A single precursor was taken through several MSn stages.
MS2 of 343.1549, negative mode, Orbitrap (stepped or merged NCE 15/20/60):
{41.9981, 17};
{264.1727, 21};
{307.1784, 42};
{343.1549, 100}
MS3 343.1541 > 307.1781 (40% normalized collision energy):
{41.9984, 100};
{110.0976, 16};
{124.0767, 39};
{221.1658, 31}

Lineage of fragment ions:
C15H24ClN4O3- -(ClH)-> C15H23N4O3-
ADDUCT	[M+Cl]-
FORMULA	C15H24N4O3
SMILES	CC(C)(C)n1cc(CNC(=O)NCC2CCC2)c(=O)[nH]c1=O
